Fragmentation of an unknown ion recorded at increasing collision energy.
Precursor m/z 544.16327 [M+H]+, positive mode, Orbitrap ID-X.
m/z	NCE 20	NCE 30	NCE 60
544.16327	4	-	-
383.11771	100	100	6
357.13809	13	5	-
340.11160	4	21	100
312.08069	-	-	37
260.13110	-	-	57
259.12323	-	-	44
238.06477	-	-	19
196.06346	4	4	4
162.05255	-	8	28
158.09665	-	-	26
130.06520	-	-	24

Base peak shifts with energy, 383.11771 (C19H19N4O3S+) first, then 340.11160 (C18H18N3O2S+) at the top of the ramp.
1. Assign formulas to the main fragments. 383.11771 C19H19N4O3S+; 357.13809 C18H21N4O2S+; 340.11160 C18H18N3O2S+; 238.06477 C10H12N3O2S+; 162.05255 C7H7F3N+
2. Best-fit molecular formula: C26H24F3N5O3S
3. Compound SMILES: NS(=O)(=O)c1ccc(-n2nc(CCCNC(=O)Nc3ccc(C(F)(F)F)cc3)cc2-c2ccccc2)cc1
4. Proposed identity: PTUPB
